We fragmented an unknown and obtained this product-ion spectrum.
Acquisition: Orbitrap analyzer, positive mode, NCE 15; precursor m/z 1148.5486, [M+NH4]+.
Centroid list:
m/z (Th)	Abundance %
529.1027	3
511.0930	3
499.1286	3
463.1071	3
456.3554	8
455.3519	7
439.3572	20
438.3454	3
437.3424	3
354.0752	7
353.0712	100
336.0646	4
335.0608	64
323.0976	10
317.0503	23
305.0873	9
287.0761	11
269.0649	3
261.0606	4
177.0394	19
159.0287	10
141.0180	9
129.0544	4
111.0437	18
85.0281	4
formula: C54H82O25
class: Prenol lipids / Terpene glycosides
smiles: CC1OC(OC2C(OC3C(OC4C(OC5CCC6(C)C(CCC7(C)C6CC=C6C8CC(C)(C(=O)O)CCC8(C)CCC67C)C5(C)C)OC(C(=O)O)C(O)C4O)OC(C(=O)O)C(O)C3O)OC(C(=O)O)C(O)C2O)C(O)C(O)C1O
